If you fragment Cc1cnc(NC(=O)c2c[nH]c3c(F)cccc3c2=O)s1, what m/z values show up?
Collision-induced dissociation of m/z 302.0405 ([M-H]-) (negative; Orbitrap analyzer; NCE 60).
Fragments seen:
  [113.018 100] (C4H5N2S-)
  [162.036 78] (C9H5FNO-)
  [41.014 51]
  [57.975 10]
  [86.007 5] (C3H4NS-)
  [97.994 3] (C3H2N2S-)
  [187.032 3] (C10H4FN2O-)
  [79.030 2]
